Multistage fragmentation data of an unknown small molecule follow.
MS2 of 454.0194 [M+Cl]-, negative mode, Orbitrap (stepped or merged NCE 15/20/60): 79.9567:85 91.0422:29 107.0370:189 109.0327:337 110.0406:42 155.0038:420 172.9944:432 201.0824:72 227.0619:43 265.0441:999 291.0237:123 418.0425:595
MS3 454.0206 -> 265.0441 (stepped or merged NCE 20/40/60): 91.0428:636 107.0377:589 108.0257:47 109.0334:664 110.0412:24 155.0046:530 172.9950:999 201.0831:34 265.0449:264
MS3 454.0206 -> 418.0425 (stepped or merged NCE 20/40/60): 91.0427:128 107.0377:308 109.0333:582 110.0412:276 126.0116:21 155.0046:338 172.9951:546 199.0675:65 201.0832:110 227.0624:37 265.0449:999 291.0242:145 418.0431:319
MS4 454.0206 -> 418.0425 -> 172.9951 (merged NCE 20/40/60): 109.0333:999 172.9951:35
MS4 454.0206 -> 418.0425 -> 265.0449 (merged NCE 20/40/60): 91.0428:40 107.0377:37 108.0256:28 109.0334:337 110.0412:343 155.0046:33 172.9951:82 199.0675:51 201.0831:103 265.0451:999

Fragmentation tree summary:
C19H15Cl2FN3O3S- -(ClH)-> C19H14ClFN3O3S- -(C7H4ClNO)-> C12H10FN2O2S-
- Molecular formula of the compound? C19H15ClFN3O3S
- SMILES: O=C(Nc1ccc(Cl)cc1)Nc1ccc(S(=O)(=O)Nc2ccc(F)cc2)cc1
